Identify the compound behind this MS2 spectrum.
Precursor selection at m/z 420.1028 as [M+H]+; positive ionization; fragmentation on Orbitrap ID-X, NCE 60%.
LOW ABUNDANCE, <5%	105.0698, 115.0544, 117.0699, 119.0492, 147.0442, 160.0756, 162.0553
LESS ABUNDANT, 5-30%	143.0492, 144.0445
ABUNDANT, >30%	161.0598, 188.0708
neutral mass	419.0951
precursor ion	C19H19FN3O5S+
fragments	188.0708 C11H10NO2+; 147.0442 C9H7O2+; 144.0445 C9H6NO+; 143.0492 C10H7O+
formula	C19H18FN3O5S
rdbe	12
groups	amide, imide, aniline nitrogen, sulfonamide, benzene ring, aryl fluoride
smiles	Cc1ccc2c(c1)C(=O)N(C(C)C(=O)Nc1ccc(F)c(NS(C)(=O)=O)c1)C2=O
